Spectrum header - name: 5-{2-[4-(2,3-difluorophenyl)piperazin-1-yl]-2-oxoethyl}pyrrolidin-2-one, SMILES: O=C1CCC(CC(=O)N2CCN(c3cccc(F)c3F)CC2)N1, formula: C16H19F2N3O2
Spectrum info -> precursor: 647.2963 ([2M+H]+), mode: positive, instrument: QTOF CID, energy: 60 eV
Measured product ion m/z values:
{"peaks": [[84.045, 11, "C4H6NO+"], [112.077, 3, "C6H10NO+"], [156.062, 3, "C8H8F2N+"], [198.073, 5], [199.104, 100, "C10H13F2N2+"], [241.115, 17, "C12H15F2N2O+"], [324.152, 13, "C16H20F2N3O2+"]]}
